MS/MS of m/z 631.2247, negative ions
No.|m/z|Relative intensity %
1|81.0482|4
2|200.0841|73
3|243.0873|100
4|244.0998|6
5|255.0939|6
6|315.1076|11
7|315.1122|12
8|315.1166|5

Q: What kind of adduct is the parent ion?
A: [2M-H]-
Q: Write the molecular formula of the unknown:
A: C15H16N4O4
Q: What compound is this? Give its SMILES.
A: Cn1nccc1C(=O)Nc1ccc(C(=O)NCCC(=O)O)cc1
Q: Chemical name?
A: 3-{[4-(1-methyl-1H-pyrazole-5-amido)phenyl]formamido}propanoic acid
Q: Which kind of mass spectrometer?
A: Bruker timsTOF Pro 2
Q: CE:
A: 60 eV
Q: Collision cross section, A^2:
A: 245.2
